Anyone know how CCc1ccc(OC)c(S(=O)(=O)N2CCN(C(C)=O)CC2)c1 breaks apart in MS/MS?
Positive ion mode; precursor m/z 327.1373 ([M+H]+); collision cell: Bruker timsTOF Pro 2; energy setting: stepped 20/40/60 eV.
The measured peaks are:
77.039;166 [C6H5+]
79.055;224 [C6H7+]
85.076;244 [C4H9N2+]
91.055;97 [C7H7+]
95.050;40 [C6H7O+]
103.055;114 [C8H7+]
105.071;250 [C8H9+]
107.050;34 [C7H7O+]
107.086;60 [C8H11+]
135.081;33 [C9H11O+]
149.039;81
151.076;61
199.043;150 [C9H11O3S+]
285.127;999 [C13H21N2O3S+]
287.124;55
327.138;152 [C15H23N2O4S+]
Ion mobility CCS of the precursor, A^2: 175.7
